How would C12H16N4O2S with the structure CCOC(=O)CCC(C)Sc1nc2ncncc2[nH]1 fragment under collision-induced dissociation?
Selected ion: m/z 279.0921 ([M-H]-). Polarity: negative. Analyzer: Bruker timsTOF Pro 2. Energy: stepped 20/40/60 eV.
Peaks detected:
92.025: 2, 95.978: 2,
119.036: 13, 122.989: 5,
150.000: 13, 151.009: 100,
233.050: 9, 279.092: 22
CCS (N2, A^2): 164.3
